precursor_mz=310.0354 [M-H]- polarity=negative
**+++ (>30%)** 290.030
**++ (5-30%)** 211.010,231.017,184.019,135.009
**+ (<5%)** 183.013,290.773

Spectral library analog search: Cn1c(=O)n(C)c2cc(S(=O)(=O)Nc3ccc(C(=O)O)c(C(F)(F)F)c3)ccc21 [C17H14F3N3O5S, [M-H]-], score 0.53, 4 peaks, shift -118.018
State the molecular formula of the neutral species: C14H11F2NO3S
Deduce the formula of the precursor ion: C14H10F2NO3S-
What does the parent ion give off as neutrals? FH (hydrogen fluoride) to 290.030
Functional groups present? ester; amide; methoxy; benzene ring; thiophene; aryl fluoride
Molecular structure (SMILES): COC(=O)c1cc(NC(=O)Cc2ccsc2)c(F)cc1F
MS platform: Bruker timsTOF Pro 2
Collision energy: stepped 20/40/60 eV
Collision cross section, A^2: 191.6
